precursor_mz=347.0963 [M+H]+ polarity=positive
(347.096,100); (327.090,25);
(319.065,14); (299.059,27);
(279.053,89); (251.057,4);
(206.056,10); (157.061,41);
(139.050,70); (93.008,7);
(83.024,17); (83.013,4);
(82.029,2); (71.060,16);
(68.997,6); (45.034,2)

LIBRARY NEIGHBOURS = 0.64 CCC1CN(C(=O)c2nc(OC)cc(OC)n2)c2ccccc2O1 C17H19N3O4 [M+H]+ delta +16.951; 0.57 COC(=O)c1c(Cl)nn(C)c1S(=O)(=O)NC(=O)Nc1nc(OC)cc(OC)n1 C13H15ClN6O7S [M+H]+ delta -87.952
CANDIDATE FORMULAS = C11H16ClFN8S (-0.3 ppm), C13H13F3N4O4 (+0.4 ppm), C13H19ClF4N2S (-1.0 ppm), C13H21F3O3S2 (+1.7 ppm), C10H15ClN8O4 (-4.2 ppm); 51 CHNOPSFCl formulas within 5 ppm
FORMULA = C13H13F3N4O4
NEUTRAL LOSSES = FH (hydrogen fluoride) to 327.090; C2H4 (ethylene) to 319.065
NAME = ethyl 1-(4,6-dimethoxy-2-pyrimidinyl)-5-(trifluoromethyl)-1H-pyrazole-4-carboxylate
SMILES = CCOC(=O)c1cnn(-c2nc(OC)cc(OC)n2)c1C(F)(F)F
INSTRUMENT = Orbitrap ID-X
COLLISION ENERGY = stepped or merged NCE 20/30/60
